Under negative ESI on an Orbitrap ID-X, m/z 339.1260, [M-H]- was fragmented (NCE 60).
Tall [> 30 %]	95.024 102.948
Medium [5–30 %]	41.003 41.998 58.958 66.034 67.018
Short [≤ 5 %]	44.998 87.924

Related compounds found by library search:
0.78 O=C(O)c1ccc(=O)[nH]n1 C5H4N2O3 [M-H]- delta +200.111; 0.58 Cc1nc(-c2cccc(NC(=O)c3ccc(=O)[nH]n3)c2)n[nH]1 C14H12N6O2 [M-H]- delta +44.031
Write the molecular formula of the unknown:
C18H17FN4O2
Which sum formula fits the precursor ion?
C18H16FN4O2-
Assign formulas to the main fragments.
41.998 CNO-; 41.003 C2HO-
Which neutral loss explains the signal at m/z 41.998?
C17H16FN3O
